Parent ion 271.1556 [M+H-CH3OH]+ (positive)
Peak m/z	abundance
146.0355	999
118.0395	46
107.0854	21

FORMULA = C16H22N4O2
GROUPS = amide; methoxy; pyrazole
SMILES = COCCC1(CNC(=O)c2cnn3ncccc23)CCCC1
INSTRUMENT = Bruker timsTOF Pro 2
COLLISION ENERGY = 40 eV
CCS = 164.5
